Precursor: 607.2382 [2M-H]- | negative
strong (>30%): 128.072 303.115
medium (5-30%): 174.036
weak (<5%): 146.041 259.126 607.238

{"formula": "C16H17FN2O3", "fragments": "303.115 C16H16FN2O3-; 259.126 C15H16FN2O-; 174.036 C10H5FNO-; 128.072 C6H10NO2-", "groups": "carboxylic acid, amide, benzene ring, indole, pyrrolidine, aryl fluoride", "smiles": "CC1(C(=O)O)CCN(C(=O)Cc2c[nH]c3cc(F)ccc23)C1", "instrument": "Bruker timsTOF Pro 2", "collision_energy": "20/40/60 eV combined", "ccs": "235.8"}
